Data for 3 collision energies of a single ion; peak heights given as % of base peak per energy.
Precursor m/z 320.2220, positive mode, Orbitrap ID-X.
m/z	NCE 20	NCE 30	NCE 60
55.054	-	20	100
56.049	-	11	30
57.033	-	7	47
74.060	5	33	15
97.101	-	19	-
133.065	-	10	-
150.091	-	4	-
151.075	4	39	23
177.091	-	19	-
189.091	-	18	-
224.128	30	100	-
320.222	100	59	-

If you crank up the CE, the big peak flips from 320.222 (C19H30NO3+) to 55.054 (C4H7+).
adduct: [M+H]+
fragments: 224.128 C12H18NO3+; 189.091 C12H13O2+; 177.091 C11H13O2+; 151.075 C9H11O2+; 133.065 C9H9O+; 97.101 C7H13+; 74.060 C3H8NO+; 57.033 C3H5O+
formula: C19H29NO3
smiles: CCC(=O)c1ccc(OCC(O)CNC2CCCCCC2)cc1
